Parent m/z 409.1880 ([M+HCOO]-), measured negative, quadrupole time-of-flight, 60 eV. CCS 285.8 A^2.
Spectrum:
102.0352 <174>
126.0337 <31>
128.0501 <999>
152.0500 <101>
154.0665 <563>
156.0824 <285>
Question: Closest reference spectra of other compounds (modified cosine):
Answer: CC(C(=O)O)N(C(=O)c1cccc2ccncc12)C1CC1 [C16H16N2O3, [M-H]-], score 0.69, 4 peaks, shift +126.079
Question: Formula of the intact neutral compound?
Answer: C21H24N4O2
Question: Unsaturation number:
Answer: 12
Question: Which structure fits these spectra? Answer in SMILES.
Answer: N#Cc1cccc(C2(C(=O)NC3CC(Cn4ccnc4)CC3O)CCC2)c1
Question: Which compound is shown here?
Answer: rac-1-(3-cyanophenyl)-N-[(1R,2R)-2-hydroxy-4-[(1H-imidazol-1-yl)methyl]cyclopentyl]cyclobutane-1-carboxamide
